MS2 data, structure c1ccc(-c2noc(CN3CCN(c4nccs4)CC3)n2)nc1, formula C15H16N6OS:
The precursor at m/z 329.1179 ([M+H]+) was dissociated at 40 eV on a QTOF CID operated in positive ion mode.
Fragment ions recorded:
80.050   0.16 "C5H6N+"
82.065   0.61 "C5H8N+"
101.017   0.23 "C3H5N2S+"
127.033   1.00 "C5H7N2S+"
139.033   0.11 "C6H7N2S+"
153.048   0.29 "C7H9N2S+"
182.075   0.48 "C8H12N3S+"
CCS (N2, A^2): 166.6
